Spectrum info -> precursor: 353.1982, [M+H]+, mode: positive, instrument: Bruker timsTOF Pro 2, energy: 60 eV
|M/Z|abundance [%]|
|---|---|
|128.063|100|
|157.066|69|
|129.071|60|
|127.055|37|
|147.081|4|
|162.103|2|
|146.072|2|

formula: C20H24N4O2
smiles: Cn1cnnc1C1CC(O)C(CNC(=O)c2ccc3c(c2)CCC=C3)C1
